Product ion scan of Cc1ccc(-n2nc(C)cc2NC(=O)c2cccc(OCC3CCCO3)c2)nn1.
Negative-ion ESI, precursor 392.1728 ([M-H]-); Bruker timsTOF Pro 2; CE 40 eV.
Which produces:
306.101 100 C16H12N5O2-
109.040 45 C5H5N2O-
92.028 34
392.175 29 C21H22N5O3-
364.173 17
261.094 15
177.090 5
Ion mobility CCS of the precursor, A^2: 202.6
